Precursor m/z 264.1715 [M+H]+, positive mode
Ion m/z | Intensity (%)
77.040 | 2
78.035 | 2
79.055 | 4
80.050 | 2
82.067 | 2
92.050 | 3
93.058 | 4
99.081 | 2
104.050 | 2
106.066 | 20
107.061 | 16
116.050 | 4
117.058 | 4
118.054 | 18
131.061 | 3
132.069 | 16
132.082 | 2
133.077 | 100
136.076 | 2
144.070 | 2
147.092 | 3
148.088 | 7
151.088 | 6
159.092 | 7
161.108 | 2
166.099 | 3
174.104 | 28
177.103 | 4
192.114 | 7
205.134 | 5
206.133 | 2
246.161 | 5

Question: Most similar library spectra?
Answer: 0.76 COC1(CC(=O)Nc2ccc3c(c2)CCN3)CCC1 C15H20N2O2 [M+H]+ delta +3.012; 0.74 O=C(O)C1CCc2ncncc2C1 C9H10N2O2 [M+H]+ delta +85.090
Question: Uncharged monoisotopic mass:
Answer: 263.1634
Question: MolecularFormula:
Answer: C14H21N3O2
Question: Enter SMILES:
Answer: CCOC1CC(N(C)c2ccnc(C(=O)NC)c2)C1
Question: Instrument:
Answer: Bruker timsTOF Pro 2
Question: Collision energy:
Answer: 40 eV
